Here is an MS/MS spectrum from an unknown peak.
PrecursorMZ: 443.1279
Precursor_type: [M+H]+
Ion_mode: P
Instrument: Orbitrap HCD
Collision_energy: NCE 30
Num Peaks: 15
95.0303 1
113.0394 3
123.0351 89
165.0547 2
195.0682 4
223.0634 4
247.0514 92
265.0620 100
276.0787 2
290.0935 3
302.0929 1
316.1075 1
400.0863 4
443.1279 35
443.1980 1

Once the [M+H]+ adduct is accounted for, M = 443.1279 - 1.0073 = 442.1206 Da.
Accurate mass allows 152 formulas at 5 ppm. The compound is C22H20ClFN4O3 (-0.4 ppm, 14 rings plus double bonds).
Interpretation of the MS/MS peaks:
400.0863 C20H16ClFN3O3+, loss of C2H5N
247.0514 C12H8FN2O3+, loss of C10H13ClN2
223.0634 C11H12ClN2O+, loss of C11H9FN2O2
195.0682 C10H12ClN2+, loss of C12H9FN2O3
Annotated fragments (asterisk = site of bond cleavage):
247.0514 *C(=O)c1nn(-c2ccc(F)cc2)c(=O)cc1OC
223.0634 *C(=O)N1CCN(c2cccc(Cl)c2)CC1
195.0682 *N1CCN(c2cccc(Cl)c2)CC1
Result: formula C22H20ClFN4O3, SMILES COc1cc(=O)n(-c2ccc(F)cc2)nc1C(=O)N1CCN(c2cccc(Cl)c2)CC1
